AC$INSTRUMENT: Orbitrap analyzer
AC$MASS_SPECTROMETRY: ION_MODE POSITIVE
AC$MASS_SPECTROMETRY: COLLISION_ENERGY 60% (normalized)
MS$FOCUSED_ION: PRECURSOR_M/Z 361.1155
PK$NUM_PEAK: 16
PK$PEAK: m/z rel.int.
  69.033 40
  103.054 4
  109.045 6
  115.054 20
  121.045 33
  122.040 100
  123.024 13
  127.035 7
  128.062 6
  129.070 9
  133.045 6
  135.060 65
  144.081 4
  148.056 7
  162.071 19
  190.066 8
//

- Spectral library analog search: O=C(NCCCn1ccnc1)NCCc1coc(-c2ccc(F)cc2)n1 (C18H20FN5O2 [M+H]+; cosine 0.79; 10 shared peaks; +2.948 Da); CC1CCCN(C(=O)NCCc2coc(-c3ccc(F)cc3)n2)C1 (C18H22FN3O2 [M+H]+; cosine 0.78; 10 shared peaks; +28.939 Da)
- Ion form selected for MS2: [M+H]+
- Determine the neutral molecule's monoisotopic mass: 360.1086
- State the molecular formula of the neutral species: C19H15F3N2O2
- Which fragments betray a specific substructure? 109.045 = fluorobenzyl
- What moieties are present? amide, benzene ring, aryl fluoride
- Can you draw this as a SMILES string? c1(C(F)(F)C(=O)NCCc2coc(-c3ccc(F)cc3)n2)ccccc1
- Identified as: 2,2-difluoro-N-{2-[2-(4-fluorophenyl)-1,3-oxazol-4-yl]ethyl}-2-phenylacetamide
